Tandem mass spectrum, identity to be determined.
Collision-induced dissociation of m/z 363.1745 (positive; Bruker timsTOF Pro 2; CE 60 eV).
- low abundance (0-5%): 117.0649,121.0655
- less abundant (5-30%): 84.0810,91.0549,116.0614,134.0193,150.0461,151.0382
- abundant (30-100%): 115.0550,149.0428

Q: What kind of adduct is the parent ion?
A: [M+H]+
Q: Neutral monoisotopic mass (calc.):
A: 362.1664
Q: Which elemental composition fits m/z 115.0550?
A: C9H7+
Q: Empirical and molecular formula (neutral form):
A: C19H26N2O3S
Q: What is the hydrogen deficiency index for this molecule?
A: 8
Q: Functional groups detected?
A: carboxylic acid, amide, tertiary amine, thioether, benzene ring, piperidine
Q: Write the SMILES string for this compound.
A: CCN(CC(=O)O)C1CCN(C(=O)C2SCCc3ccccc32)CC1
